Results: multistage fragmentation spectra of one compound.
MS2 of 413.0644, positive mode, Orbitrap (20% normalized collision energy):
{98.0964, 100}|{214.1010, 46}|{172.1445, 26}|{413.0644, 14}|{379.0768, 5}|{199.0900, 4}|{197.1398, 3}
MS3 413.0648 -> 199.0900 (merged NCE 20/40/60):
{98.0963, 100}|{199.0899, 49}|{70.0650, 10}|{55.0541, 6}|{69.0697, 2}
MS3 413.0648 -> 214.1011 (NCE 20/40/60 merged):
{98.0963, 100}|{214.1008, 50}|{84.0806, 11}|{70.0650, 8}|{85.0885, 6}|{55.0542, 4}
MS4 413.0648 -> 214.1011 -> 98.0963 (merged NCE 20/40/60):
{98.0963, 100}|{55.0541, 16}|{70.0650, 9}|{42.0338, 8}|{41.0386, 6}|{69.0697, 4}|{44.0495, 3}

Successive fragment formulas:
C16H22BrN4O2S+ -(C7H7BrN2O)-> C9H15N2OS+
C16H22BrN4O2S+ -(C7H6BrNO)-> C9H16N3OS+ -(C3H4N2OS)-> C6H12N+
{"adduct": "[M+H]+", "formula": "C16H21BrN4O2S", "smiles": "O=C(CCN1CCCCC1)NNC(=S)NC(=O)c1ccc(Br)cc1"}
